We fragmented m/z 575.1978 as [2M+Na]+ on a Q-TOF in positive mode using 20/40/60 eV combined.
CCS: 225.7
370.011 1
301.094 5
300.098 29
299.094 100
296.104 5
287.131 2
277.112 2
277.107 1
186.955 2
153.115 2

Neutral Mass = 276.1045
Formula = C13H16N4OS
Rdbe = 8
Smiles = O=C(Cc1cccs1)N1CCCCC1c1nc[nH]n1
